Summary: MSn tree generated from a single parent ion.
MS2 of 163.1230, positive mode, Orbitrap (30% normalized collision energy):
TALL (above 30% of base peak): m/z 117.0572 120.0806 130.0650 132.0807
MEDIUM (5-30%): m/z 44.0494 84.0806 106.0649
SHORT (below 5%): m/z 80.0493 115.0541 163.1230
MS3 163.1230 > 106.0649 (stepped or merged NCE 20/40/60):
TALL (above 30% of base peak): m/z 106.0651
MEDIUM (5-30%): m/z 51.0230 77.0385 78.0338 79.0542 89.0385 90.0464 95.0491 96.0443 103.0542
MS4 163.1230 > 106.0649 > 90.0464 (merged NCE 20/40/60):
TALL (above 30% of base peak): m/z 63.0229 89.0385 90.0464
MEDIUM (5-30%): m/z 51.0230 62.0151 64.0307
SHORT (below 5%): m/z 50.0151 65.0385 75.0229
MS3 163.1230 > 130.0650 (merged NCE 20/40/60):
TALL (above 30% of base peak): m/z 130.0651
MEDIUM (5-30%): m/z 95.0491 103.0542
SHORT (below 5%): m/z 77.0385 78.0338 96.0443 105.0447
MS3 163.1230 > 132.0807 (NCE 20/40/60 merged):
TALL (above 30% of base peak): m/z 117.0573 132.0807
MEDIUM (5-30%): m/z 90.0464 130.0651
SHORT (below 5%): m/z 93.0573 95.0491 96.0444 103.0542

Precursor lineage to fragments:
C10H15N2+ -(C3H7N)-> C7H8N+ -(H2N)-> C7H6+
C10H15N2+ -(CH7N)-> C9H8N+
C10H15N2+ -(CH5N)-> C9H10N+
Q: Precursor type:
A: [M+H]+
Q: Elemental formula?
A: C10H14N2
Q: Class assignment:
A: Pyridines and derivatives
Q: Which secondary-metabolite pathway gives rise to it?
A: Alkaloids > Nicotinic acid alkaloids > Pyridine alkaloids
Q: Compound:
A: Metanicotine
Q: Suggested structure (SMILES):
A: CNCCC=Cc1cccnc1
